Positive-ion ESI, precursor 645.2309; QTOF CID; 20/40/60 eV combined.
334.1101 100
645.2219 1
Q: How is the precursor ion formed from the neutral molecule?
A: [2M+Na]+
Q: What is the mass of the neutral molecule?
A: 311.1205
Q: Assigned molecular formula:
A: C16H17N5S
Q: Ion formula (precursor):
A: C32H34N10NaS2+
Q: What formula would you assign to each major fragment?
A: 334.1101 C16H17N5NaS+
